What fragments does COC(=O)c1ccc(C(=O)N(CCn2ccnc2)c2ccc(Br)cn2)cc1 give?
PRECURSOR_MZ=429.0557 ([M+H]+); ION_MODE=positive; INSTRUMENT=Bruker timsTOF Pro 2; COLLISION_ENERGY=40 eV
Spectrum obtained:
[361.0183] 26 | [163.0395] 100 | [135.0445] 8 | [103.0188] 2
CCS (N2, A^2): 196.6
